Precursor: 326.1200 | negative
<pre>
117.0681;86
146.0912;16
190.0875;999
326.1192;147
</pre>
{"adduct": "[M-H]-", "formula": "C19H18FNO3", "fragments": "190.0875 C11H12NO2-", "smiles": "O=C(O)C1CN(C(=O)Cc2ccc(F)cc2)CC1c1ccccc1", "instrument": "Bruker timsTOF Pro 2", "collision_energy": "20 eV", "ccs": "190.8"}
